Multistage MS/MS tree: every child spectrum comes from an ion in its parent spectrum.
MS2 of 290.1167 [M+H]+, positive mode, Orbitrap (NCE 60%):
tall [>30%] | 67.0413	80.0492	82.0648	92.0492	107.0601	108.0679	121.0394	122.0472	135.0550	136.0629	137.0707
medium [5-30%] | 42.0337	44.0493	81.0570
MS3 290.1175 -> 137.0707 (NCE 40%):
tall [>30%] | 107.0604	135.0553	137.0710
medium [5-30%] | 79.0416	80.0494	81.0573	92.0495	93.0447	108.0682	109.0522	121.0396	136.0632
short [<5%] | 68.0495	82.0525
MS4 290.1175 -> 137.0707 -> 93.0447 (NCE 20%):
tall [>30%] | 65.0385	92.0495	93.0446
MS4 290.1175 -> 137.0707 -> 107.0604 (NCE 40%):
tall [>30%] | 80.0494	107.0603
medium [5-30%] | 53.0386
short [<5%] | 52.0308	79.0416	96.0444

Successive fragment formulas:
C11H20N3O4S+ -(C4H11NO3S)-> C7H9N2O+ -(C2H4O)-> C5H5N2+
C11H20N3O4S+ -(C4H11NO3S)-> C7H9N2O+ -(CH2O)-> C6H7N2+
- Molecular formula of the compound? C11H19N3O4S
- Any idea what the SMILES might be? COc1cc(S(=O)(=O)NCC)c(NCCOC)cn1
